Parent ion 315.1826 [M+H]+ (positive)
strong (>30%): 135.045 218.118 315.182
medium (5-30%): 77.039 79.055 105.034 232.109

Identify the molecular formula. C17H22N4O2
Any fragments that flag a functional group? 77.039 = phenyl
Assigned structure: Cc1nc(C)n(CC2CCCN2Cc2cccc3c2OCO3)n1
Identified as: 1-({1-[(1,3-dioxaindan-4-yl)methyl]pyrrolidin-2-yl}methyl)-3,5-dimethyl-1H-1,2,4-triazole
Instrument: Bruker timsTOF Pro 2
Collision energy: 20/40/60 eV combined
CCS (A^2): 171.6
